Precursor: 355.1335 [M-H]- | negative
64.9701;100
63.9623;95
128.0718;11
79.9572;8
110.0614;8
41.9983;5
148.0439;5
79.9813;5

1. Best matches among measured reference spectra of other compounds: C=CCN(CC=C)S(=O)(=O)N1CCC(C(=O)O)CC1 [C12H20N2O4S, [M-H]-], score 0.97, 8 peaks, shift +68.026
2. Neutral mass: 356.1406
3. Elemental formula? C16H24N2O5S
4. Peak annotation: 148.0439 C5H10NO2S-, 128.0718 C6H10NO2-, 110.0614 C6H8NO-, 79.9813 H2NO2S-, 79.9572 O3S-, 64.9701 HO2S-, 63.9623 O2S-
5. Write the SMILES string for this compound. O=S(=O)(N1CCC(C(=O)O)CC1)N(CCOC)Cc1ccccc1
6. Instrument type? Orbitrap ID-X
7. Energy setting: 60% (normalized)
